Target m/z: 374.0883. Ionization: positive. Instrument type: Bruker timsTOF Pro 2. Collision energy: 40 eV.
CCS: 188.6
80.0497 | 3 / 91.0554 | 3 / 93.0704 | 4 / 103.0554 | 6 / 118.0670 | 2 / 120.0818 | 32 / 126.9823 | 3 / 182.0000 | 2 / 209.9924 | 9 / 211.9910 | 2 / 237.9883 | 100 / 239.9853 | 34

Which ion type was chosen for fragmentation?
[M+H]+
Neutral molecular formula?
C16H15ClF3N3O2
Identify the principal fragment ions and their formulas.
237.9883 C8H4ClF3NO2+; 209.9924 C7H4ClF3NO+; 93.0704 C7H9+
Please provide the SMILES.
O=C(c1cnc(OCC(F)(F)F)c(Cl)c1)N1CCCC1c1ccc[nH]1
